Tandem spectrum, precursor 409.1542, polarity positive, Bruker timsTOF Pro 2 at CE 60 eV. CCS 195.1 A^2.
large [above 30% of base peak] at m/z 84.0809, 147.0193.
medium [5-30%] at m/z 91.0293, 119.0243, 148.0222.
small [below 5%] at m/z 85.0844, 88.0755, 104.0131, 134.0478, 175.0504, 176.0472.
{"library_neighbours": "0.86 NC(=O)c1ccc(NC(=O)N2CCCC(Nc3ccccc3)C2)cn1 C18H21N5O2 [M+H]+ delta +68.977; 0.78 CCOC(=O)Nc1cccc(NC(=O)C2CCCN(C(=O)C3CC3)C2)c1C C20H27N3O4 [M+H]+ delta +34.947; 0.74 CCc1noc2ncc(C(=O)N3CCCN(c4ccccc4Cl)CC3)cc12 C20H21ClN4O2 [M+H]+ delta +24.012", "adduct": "[M+H]+", "formula": "C18H24N4O5S", "diagnostic_ions": "84.0809 = tetrahydropyridinium (piperidine type)", "smiles": "CCc1noc2ncc(C(=O)N3CCCC(S(=O)(=O)N4CCOCC4)C3)cc12", "name": "4-[(1-{3-ethyl-[1,2]oxazolo[5,4-b]pyridine-5-carbonyl}piperidin-3-yl)sulfonyl]morpholine"}
